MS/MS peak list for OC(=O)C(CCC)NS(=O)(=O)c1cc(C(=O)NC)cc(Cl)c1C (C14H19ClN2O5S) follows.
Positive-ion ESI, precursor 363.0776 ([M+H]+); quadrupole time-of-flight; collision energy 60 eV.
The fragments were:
77.040=68 "C6H5+"
113.015=31
123.000=100 "C7H4Cl+"
138.993=20
140.004=25
150.995=28 "C8H4ClO+"
152.002=22 "C3H6NO4S+"
154.043=31 "C8H9ClN+"
